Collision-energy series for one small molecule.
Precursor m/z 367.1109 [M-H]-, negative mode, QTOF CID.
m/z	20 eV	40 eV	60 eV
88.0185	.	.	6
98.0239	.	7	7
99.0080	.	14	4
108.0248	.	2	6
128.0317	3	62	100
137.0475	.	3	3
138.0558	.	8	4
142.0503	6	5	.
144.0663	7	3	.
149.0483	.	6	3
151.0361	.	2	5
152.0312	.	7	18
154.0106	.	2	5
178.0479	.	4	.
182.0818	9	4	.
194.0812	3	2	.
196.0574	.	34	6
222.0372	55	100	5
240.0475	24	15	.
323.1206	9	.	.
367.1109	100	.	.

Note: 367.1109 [C17H17F2N2O5-] is the top peak at low CE, replaced by 128.0317 [C6H4F2N-] once the energy is high.
FORMULA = C17H18F2N2O5
SMILES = O=C(O)CC1CN(C(=O)C2CC(=O)N(c3cc(F)cc(F)c3)C2)CCO1
